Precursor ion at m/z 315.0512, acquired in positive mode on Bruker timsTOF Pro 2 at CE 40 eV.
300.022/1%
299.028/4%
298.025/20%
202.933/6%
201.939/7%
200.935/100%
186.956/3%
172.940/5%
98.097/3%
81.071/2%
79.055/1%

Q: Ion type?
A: [M+H]+
Q: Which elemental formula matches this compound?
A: C13H16BrFN2O
Q: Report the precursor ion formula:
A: C13H17BrFN2O+
Q: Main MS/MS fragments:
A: 298.025 C13H14BrFNO+, 200.935 C7H3BrFO+, 172.940 C6H3BrF+
Q: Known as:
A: 1-[1-(2-bromo-4-fluorobenzoyl)piperidin-2-yl]methanamine
Q: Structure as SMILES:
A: NCC1CCCCN1C(=O)c1ccc(F)cc1Br
